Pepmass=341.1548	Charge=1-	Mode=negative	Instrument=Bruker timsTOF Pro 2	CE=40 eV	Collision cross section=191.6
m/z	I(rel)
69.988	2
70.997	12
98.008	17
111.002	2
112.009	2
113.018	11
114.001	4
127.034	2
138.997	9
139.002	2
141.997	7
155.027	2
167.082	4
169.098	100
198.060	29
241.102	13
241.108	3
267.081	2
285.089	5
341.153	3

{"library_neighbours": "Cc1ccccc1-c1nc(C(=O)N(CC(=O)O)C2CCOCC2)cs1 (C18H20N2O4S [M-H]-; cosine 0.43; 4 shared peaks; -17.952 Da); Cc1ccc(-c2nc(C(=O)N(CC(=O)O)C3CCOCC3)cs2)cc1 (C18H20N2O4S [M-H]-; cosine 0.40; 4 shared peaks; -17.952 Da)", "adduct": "[M-H]-", "formula": "C16H26N2O4S", "rdbe": "5", "smiles": "Cc1nc(NCC(O)C2CCOCC2)sc1C(=O)OC(C)(C)C"}
